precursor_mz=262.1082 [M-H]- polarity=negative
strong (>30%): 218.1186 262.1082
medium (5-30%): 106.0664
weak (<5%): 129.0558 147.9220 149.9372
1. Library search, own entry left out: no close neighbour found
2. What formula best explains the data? C14H17NO4
3. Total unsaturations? 7
4. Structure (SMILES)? C1COCCC1C(=O)Nc1ccc(C(=O)O)c(C)c1
5. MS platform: Orbitrap ID-X
6. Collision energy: NCE 20
